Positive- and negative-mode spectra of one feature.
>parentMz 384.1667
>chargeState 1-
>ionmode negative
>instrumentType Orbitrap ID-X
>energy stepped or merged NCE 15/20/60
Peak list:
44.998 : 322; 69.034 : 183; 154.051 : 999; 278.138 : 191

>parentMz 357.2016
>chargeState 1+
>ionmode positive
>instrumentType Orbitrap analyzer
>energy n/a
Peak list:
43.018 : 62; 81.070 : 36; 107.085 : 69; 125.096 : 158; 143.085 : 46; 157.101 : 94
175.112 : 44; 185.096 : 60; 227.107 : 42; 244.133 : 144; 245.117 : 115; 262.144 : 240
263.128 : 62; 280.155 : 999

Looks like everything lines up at 339.1685 from 384.1667 as [M+HCOO]-; 339.1678 from 357.2016 as [M+NH4]+ neutral.
Formula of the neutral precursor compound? C17H25NO6. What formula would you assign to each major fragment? from the [M+NH4]+ precursor, 280.155 C15H22NO4+, 262.144 C15H20NO3+, 245.117 C15H17O3+, 244.133 C15H18NO2+, 125.096 C8H13O+. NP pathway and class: Alkaloids / Lysine alkaloids. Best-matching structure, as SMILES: CC(=O)OC1(C)CC(C)C(=O)C(C(O)CC2CC(=O)NC(=O)C2)C1. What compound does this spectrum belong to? Acetoxycycloheximide. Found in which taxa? Streptomyces pulveraceus.
